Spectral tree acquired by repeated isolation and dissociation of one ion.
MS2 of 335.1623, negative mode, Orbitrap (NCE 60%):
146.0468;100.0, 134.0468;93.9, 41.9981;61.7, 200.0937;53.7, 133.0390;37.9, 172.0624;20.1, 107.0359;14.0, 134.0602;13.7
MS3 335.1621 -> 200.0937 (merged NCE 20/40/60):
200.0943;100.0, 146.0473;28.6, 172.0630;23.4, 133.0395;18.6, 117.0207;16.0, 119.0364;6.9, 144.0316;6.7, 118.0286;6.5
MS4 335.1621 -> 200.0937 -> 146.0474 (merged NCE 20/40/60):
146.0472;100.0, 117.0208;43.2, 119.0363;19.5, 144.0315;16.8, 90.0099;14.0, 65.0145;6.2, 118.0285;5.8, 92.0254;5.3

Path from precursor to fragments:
C18H19N6O- -(C8H9NO)-> C10H10N5- -(C4H6)-> C6H4N5-
ADDUCT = [M-H]-
FORMULA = C18H20N6O
SMILES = Cc1ccccc1C(=O)NC1CCN(c2ncnc3nc[nH]c23)CC1
